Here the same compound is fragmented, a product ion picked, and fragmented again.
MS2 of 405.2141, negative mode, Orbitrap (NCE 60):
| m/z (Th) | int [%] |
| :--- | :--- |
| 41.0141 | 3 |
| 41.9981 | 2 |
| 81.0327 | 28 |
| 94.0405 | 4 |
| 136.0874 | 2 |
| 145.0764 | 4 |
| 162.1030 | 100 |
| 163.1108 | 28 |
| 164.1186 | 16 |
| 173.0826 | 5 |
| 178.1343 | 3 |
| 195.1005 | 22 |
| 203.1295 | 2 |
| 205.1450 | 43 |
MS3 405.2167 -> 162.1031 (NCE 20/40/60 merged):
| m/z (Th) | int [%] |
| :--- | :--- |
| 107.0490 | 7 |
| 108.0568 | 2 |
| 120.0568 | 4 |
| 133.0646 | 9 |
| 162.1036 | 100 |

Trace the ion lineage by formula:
C21H25N8O- -(C12H13N5O)-> C9H12N3-
Adduct	[M-H]-
Formula	C21H26N8O
Smiles	c1cnccc1Cn1ccc(NC(=O)N2CCn3c(C4CCCC4)nnc3C2C)n1
